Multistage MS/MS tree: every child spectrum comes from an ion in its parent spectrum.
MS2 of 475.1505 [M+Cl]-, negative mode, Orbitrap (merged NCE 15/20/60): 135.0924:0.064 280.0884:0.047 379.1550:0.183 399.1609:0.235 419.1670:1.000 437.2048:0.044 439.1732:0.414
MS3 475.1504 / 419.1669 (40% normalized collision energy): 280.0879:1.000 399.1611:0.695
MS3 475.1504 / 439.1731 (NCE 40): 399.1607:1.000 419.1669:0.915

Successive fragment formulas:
C24H23ClF3N4O-, minus ClFH2 gives C24H21F2N4O-
C24H23ClF3N4O-, minus ClH gives C24H22F3N4O-
Formula: C24H23F3N4O. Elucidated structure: Fc1ccc(F)c(-c2ccnc(N3CCC(F)C3)c2C(=O)Nc2ccc(C(C)C)nc2)c1. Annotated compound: Nav1.1 activator 1.
